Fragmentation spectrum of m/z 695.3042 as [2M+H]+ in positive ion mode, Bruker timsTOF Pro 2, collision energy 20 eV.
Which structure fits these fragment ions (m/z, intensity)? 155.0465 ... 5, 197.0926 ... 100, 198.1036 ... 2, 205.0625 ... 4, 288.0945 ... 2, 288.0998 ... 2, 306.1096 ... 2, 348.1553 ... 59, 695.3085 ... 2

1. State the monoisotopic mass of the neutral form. 347.1481
2. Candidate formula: C17H21N3O5
3. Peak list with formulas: 348.1553 C17H22N3O5+, 197.0926 C9H13N2O3+, 155.0465 C6H7N2O3+
4. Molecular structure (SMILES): CC1=C(C(=O)OC(C)C)C(c2ccc(OCC(N)=O)cc2)NC(=O)N1
